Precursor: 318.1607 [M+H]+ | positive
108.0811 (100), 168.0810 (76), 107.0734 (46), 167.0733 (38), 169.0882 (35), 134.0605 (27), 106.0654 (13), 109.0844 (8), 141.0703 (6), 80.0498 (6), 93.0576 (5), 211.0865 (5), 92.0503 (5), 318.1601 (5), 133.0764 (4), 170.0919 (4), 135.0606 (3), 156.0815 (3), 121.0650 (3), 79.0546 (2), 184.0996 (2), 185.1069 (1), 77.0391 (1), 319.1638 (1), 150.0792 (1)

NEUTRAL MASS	317.1528
CANDIDATE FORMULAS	C14H24ClF4N (+0.3 ppm), C20H19N3O (+1.9 ppm), C15H25FNO3P (-6.9 ppm), C17H23N3OS (-8.7 ppm); 30 CHNOPSFCl formulas within 10 ppm
FORMULA	C20H19N3O
SMILES	Cc1cnccc1CC(=O)NC(c1ccccc1)c1ccncc1
INSTRUMENT	Bruker timsTOF Pro 2
COLLISION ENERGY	40 eV
CCS	183.6
